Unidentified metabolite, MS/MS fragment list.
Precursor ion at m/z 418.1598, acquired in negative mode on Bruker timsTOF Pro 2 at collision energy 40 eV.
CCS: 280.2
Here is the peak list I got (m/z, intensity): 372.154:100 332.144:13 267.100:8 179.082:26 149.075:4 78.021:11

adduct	[M+HCOO]-
neutral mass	373.1613
formula	C17H22F3N3O3
rdbe	7
smiles	O=C(C1COCCN1CC(F)(F)F)N1CCN(c2ccc(O)cc2)CC1
